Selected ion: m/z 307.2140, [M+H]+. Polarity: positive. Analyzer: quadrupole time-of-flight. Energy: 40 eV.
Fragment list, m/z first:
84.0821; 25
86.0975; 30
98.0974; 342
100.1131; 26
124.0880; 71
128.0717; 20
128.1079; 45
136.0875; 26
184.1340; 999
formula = C16H26N4O2
smiles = Cn1c(CN2CC(C)(C)OC3(CCOC3)C2)nnc1C1CC1
